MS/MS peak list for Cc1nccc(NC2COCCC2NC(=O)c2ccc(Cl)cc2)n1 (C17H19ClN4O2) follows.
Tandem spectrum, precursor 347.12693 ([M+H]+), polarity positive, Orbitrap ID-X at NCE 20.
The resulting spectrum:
'160.11186': 6
'192.11328': 7
'329.11615': 9
'347.12692': 100
